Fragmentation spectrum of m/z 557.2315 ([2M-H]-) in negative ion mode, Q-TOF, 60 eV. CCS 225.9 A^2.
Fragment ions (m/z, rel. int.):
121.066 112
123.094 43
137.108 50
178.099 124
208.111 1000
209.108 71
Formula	C11H16F3N3O2
Precursor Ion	C22H31F6N6O4-
Smiles	CC(C)Cc1cc(C(=O)NCC(O)C(F)(F)F)[nH]n1
Name	3-(2-methylpropyl)-N-(3,3,3-trifluoro-2-hydroxypropyl)-1H-pyrazole-5-carboxamide
